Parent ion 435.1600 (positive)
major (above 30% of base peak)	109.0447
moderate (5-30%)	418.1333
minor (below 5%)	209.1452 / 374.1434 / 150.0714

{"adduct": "[M+H]+", "formula": "C21H24ClFN4O3", "precursor_ion": "C21H25ClFN4O3+", "fragments": "418.1333 C21H22ClFN3O3+; 374.1434 C20H22ClFN3O+; 209.1452 C12H18FN2+; 109.0447 C7H6F+", "diagnostic_ions": "109.0447 = fluorobenzyl", "rdbe": "11", "class": "Benzenoids > Benzene and substituted derivatives > N-phenylureas", "groups": "amide; tertiary amine; urea; benzene ring; piperazine; aryl fluoride; aryl chloride", "smiles": "CC1CN(Cc2ccc(F)cc2)CCN1C(=O)COc1ccc(Cl)cc1NC(N)=O", "instrument": "Orbitrap ID-X", "collision_energy": "stepped or merged NCE 15/20/60"}
